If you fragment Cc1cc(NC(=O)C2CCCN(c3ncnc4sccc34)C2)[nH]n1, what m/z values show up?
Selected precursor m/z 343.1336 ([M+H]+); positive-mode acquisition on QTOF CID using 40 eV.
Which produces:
mz: 246.0698, intensity: 100, id: C12H12N3OS+
mz: 153.0124, intensity: 81
mz: 94.0655, intensity: 57, id: C6H8N+
mz: 218.0749, intensity: 50, id: C11H12N3S+
mz: 228.0591, intensity: 43, id: C12H10N3S+
mz: 164.0288, intensity: 19, id: C7H6N3S+
mz: 190.0436, intensity: 18, id: C9H8N3S+
mz: 67.0544, intensity: 16, id: C5H7+
mz: 192.1125, intensity: 13, id: C10H14N3O+
mz: 98.0714, intensity: 13, id: C4H8N3+
mz: 174.1027, intensity: 11, id: C10H12N3+
mz: 164.0821, intensity: 11, id: C8H10N3O+
mz: 148.0868, intensity: 9, id: C8H10N3+
mz: 248.0670, intensity: 8
mz: 135.0013, intensity: 7, id: C6H3N2S+
mz: 110.0717, intensity: 7, id: C5H8N3+
